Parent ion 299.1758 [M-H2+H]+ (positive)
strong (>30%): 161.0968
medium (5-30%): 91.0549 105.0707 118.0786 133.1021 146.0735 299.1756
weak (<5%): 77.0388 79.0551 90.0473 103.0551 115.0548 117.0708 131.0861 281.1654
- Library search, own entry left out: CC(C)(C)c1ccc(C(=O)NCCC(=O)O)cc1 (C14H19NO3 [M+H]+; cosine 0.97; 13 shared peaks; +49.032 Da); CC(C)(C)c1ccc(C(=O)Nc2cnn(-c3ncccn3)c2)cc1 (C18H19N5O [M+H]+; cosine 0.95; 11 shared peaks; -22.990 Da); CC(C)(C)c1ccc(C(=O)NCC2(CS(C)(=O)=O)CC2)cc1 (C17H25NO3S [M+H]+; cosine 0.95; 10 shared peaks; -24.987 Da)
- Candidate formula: C18H24N2O2
- Peak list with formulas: 161.0968 C11H13O+; 146.0735 C10H10O+; 118.0786 C9H10+; 105.0707 C8H9+; 91.0549 C7H7+
- How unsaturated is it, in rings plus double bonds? 8
- Key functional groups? urea, benzene ring
- Output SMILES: O=C(NCC1CCOC1c1ccccc1)NC1C=CCCC1
- Instrument: Bruker timsTOF Pro 2
- Which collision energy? 20/40/60 eV combined
- Collision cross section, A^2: 180.7
